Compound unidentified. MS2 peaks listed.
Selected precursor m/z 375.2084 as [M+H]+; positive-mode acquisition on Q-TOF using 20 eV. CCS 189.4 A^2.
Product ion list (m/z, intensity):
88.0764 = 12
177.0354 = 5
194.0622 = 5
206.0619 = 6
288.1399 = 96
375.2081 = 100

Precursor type [M+H]+; M(neutral) = 375.2084 - 1.0073 = 374.2011 Da.
With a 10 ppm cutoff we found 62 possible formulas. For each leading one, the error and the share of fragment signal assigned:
C14H27FN8OS -0.4 ppm, 100%
C21H27FN2O3 +1.5 ppm, 100%
C13H26N8O5 -4.0 ppm, 100%
C24H26N2O2 +4.5 ppm, 100%
Coverage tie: C21H27FN2O3 and C13H26N8O5. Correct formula C21H27FN2O3, mass error +1.5 ppm, RDBE 9.
Breaking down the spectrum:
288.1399 C17H19FNO2+, loss of morpholine (C4H9NO)
206.0619 C11H9FNO2+, loss of C10H19NO
194.0622 C10H9FNO2+, loss of C11H19NO
177.0354 C10H6FO2+, loss of C11H22N2O
88.0764 C4H10NO+, loss of C17H18FNO2
Bond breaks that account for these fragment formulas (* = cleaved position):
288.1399 *C1(CNC(=O)c2oc3c(F)cccc3c2C)CCCCC1
206.0619 *CNC(=O)c1oc2c(F)cccc2c1C
194.0622 *NC(=O)c1oc2c(F)cccc2c1C
177.0354 *C(=O)c1oc2c(F)cccc2c1C
Formula C21H27FN2O3 - structure Cc1c(C(=O)NCC2(N3CCOCC3)CCCCC2)oc2c(F)cccc12.
